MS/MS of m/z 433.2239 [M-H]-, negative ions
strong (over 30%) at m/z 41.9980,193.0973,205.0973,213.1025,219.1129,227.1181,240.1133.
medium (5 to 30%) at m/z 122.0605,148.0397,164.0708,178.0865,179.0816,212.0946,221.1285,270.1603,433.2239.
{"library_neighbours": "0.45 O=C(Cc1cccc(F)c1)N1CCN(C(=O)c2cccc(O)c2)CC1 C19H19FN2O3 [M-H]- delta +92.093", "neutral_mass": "434.2318", "formula": "C25H30N4O3", "precursor_ion": "C25H29N4O3-", "fragments": "240.1133 C14H14N3O-, 219.1129 C12H15N2O2-, 213.1025 C13H13N2O-, 205.0973 C11H13N2O2-, 193.0973 C10H13N2O2-", "smiles": "COc1cccc(CNC(=O)CN2CCC3(CC2)N=C(c2ccc(C)c(C)c2)C(=O)N3)c1", "instrument": "Orbitrap ID-X", "collision_energy": "45% (normalized)"}
